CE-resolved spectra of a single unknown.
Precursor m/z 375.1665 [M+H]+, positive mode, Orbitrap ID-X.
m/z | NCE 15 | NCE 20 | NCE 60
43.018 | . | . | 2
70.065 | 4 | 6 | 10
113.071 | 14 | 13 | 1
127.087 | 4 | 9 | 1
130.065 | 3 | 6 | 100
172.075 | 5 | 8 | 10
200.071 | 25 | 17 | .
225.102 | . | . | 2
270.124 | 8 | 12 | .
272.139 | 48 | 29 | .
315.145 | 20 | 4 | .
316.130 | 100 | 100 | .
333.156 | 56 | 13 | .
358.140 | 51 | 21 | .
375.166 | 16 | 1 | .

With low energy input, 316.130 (C16H18N3O4+) is the prominent product ion; with high energy input, 130.065 (C9H8N+) is.
Peak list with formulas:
358.140 C18H20N3O5+, 333.156 C16H21N4O4+, 316.130 C16H18N3O4+, 315.145 C16H19N4O3+, 272.139 C15H18N3O2+, 270.124 C15H16N3O2+, 200.071 C12H10NO2+, 172.075 C11H10NO+
Write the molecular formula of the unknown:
C18H22N4O5
Any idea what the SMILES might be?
CC(=O)c1cn(CC(=O)NC(CCCNC(N)=O)C(=O)O)c2ccccc12
